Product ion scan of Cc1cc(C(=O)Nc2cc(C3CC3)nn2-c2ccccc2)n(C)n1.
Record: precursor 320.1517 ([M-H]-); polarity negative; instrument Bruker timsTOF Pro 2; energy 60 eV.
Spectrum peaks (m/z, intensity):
high (above 30% of base peak): 95.061 [C5H7N2-]
mid (5-30%): 103.031 [C6H3N2-]	117.047	162.069	187.060	210.071 [C12H8N3O-]	224.081
Collision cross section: 185.3
